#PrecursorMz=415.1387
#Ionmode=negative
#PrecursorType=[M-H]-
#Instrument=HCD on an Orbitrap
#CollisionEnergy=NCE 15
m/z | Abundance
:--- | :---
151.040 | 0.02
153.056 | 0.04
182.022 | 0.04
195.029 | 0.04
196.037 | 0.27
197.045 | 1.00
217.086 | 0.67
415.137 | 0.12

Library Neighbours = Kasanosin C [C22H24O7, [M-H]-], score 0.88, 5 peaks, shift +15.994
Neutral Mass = 416.1471
Candidate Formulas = C22H24O8 (-2.7 ppm), C14H26ClFN4O7 (-3.4 ppm), C11H20F4N10OS (-4.5 ppm); 89 CHNOPSFCl formulas within 5 ppm
Formula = C22H24O8
Precursor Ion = C22H23O8-
Rdbe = 11
Class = Organoheterocyclic compounds / Azaphilones
Smiles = CC=CC1=CC2=C(CO1)C(=O)C(C)(O)C(OC(=O)c1c(O)cc(OC)c(O)c1C)C2
